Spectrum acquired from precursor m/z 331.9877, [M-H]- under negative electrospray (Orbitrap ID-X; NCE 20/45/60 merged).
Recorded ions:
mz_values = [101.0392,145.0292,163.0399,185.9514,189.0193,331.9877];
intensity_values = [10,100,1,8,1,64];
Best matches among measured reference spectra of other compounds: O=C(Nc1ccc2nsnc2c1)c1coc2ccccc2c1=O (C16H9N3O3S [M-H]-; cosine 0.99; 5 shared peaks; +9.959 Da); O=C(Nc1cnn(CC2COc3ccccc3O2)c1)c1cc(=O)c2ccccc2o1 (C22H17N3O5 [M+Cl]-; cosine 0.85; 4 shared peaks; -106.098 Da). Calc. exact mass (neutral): 332.9959. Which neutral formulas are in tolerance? C9H6Cl2FN7O2 (+1.7 ppm), C9H2F3N5O6 (-2.2 ppm), C16H9Cl2NO3 (-2.9 ppm), C8H14ClFN3O2PS2 (+3.6 ppm), C13H8ClF3NO2P (+5.0 ppm); 42 CHNOPSFCl formulas within 5 ppm. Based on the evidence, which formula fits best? C16H9Cl2NO3. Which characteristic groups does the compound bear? amide; benzene ring; aryl chloride. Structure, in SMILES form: c1ccc2c(=O)cc(C(=O)Nc3cc(Cl)cc(Cl)c3)oc2c1.
